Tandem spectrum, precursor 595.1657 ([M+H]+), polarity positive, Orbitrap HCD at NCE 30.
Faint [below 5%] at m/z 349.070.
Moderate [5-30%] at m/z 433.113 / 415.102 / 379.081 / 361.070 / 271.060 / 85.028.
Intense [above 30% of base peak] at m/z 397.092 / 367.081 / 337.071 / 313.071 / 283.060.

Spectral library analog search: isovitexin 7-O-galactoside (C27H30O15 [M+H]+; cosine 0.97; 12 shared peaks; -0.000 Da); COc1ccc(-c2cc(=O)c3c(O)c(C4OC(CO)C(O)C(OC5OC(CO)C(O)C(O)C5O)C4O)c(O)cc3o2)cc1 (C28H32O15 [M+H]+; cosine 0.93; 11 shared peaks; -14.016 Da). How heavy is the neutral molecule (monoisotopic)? 594.1585. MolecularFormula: C27H30O15. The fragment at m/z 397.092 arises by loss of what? C6H14O7. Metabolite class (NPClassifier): Shikimates and Phenylpropanoids; Flavonoids; Flavones. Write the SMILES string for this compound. O=c1cc(-c2ccc(O)cc2)oc2cc(O)c(C3OC(CO)C(O)C(O)C3OC3OC(CO)C(O)C(O)C3O)c(O)c12. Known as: Meloside A.
